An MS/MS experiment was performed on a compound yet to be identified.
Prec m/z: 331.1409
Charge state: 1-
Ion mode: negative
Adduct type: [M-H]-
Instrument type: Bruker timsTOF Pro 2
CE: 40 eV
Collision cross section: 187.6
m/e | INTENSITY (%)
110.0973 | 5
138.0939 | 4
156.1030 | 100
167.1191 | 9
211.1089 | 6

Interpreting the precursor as [M-H]- gives M = 331.1409 + 1.0073, i.e. 332.1482 Da.
Accurate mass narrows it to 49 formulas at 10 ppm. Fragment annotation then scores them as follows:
C16H20N4O4 -0.8 ppm, 100%
C11H21ClN8O2 +1.7 ppm, 100%
C12H16N10O2 +7.2 ppm, 100%
C12H16N10O2 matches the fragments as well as C16H20N4O4; still, the formula is C16H20N4O4 (-0.8 ppm, RDBE 9).
Interpretation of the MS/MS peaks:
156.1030 C8H14NO2-, loss of C8H5N3O2
138.0939 C8H12NO-, loss of C8H7N3O3
110.0973 C7H12N-, loss of C9H7N3O4
Fragments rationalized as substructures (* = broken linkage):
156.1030 *N1CCCCC1CCC(=O)O
110.0973 *CCC1CCCCN1*
With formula C16H20N4O4, the structure that explains the spectrum is O=C(O)CCC1CCCCN1C(=O)Cn1nc2ccccn2c1=O.
